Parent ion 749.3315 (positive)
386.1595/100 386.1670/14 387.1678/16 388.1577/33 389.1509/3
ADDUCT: [2M+Na]+
FORMULA: C19H26ClN3O2
INSTRUMENT: Bruker timsTOF Pro 2
COLLISION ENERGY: 20 eV
CCS: 269.6
